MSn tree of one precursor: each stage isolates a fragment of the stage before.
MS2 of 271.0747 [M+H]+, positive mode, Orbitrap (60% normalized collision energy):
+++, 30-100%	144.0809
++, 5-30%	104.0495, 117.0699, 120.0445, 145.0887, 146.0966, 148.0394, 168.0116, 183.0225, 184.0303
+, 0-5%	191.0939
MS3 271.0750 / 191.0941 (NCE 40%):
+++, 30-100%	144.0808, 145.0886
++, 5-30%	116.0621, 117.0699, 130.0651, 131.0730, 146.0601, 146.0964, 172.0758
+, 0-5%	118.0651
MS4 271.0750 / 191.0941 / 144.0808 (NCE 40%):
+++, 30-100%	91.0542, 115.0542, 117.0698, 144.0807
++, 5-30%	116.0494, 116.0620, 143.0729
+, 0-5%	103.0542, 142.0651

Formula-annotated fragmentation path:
C11H15N2O4S+, minus H2NO2S gives C11H13NO2+, minus CH3O2 gives C10H10N+
Formula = C11H14N2O4S
Smiles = C=CCN(C)c1ccc(S(N)(=O)=O)cc1C(=O)O
